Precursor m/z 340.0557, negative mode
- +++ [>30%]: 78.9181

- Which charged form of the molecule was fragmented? [M-H]-
- Which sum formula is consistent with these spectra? C15H20BrNO3
- Give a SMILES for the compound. CCN(c1cc(Br)cc(C(=O)O)c1C)C1CCOCC1
- Instrument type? Orbitrap ID-X
- Which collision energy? NCE 30
